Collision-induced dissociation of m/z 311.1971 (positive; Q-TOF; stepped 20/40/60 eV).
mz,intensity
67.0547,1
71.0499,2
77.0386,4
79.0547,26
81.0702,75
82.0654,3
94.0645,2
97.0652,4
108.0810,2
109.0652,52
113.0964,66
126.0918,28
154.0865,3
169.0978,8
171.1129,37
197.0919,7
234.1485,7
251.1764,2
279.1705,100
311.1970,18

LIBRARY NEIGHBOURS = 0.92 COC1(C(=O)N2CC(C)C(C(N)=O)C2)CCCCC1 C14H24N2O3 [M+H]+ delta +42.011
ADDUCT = [M+H]+
FORMULA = C16H26N2O4
FRAGMENTS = 279.1705 C15H23N2O3+; 171.1129 C8H15N2O2+; 169.0978 C8H13N2O2+; 126.0918 C7H12NO+; 113.0964 C7H13O+; 109.0652 C7H9O+; 81.0702 C6H9+; 79.0547 C6H7+
GROUPS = amide; methoxy; pyrrolidine
NAME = (3aR,7aR)-2-(1-methoxycyclohexanecarbonyl)-octahydropyrano[3,4-c]pyrrole-7a-carboxamide
SMILES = C1CCCC(OC)(C(=O)N2CC3COCCC3(C(N)=O)C2)C1
